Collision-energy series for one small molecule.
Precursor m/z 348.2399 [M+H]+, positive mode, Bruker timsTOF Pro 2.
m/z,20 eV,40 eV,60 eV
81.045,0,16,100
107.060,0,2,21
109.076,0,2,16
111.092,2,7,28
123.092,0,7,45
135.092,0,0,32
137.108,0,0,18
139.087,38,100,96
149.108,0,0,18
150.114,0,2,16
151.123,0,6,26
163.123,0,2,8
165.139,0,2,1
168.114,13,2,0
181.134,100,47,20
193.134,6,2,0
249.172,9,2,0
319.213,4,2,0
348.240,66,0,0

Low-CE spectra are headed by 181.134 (C10H17N2O+); high-CE spectra are headed by 81.045 (C4H5N2+).
Fragments	181.134 C10H17N2O+, 168.114 C8H14N3O+, 151.123 C9H15N2+, 150.114 C9H14N2+, 149.108 C9H13N2+, 139.087 C7H11N2O+, 137.108 C8H13N2+, 135.092 C8H11N2+
Formula	C18H29N5O2
Name	{[1-(2-methoxyethyl)-1H-pyrazol-4-yl]methyl}({[2-(1,3,5-trimethyl-1H-pyrazol-4-yl)oxolan-3-yl]methyl})amine
Smiles	COCCn1cc(CNCC2CCOC2c2c(C)nn(C)c2C)cn1
